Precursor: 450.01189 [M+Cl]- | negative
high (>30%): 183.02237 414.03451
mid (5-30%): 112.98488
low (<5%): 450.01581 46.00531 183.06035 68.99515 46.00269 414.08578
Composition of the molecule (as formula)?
C16H18ClN3O4S2
Double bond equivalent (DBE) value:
9
Annotated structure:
c1(Cl)ccc(CS(=O)(=O)NCCN2c3ccccc3N(C)S2(=O)=O)cc1
MS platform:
Orbitrap ID-X
Energy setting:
NCE 15%
